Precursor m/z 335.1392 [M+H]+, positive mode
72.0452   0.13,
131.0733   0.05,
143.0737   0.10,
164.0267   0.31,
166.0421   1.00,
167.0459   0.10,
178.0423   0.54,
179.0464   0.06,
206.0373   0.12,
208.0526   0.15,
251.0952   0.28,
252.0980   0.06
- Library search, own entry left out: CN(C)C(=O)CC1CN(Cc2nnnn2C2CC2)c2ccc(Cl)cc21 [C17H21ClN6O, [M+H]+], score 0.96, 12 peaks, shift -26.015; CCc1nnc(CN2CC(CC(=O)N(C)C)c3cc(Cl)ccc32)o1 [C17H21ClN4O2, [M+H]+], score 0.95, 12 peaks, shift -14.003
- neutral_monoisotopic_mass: 334.1309
- Formulas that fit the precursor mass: C11H20FN6O3P (+0.2 ppm), C10H16F2N8O3 (+1.7 ppm), C8H18F4N8S (+2.4 ppm), C15H19ClN6O (+3.1 ppm), C11H25F2N2O3PS (+8.3 ppm); 66 CHNOPSFCl formulas within 10 ppm
- Formula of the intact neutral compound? C15H19ClN6O
- Major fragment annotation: 251.0952 C13H16ClN2O+; 208.0526 C11H11ClNO+; 178.0423 C10H9ClN+; 166.0421 C9H9ClN+; 164.0267 C9H7ClN+
- Anyone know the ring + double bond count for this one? 9
- Structure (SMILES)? CN(C)C(=O)CC1CN(Cc2nnnn2C)c2ccc(Cl)cc21
- Which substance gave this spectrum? 2-{5-chloro-1-[(1-methyl-1H-1,2,3,4-tetrazol-5-yl)methyl]-2,3-dihydro-1H-indol-3-yl}-N,N-dimethylacetamide
- Which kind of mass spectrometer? Bruker timsTOF Pro 2
- Energy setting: 40 eV
- CCS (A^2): 173.5
